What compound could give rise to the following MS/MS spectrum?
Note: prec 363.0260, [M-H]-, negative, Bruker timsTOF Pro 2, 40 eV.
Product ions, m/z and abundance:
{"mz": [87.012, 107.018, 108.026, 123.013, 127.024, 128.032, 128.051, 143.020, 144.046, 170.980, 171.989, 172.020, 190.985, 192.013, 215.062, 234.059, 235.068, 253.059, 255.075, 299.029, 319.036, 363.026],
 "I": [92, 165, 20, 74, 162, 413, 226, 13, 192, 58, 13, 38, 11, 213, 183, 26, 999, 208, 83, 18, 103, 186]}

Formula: C16H10F2N2O4S
Groups: carboxylic acid, aniline nitrogen, sulfonamide, benzene ring, pyridine, aryl fluoride
Smiles: O=C(O)c1cc(NS(=O)(=O)c2cccc3ncccc23)c(F)cc1F
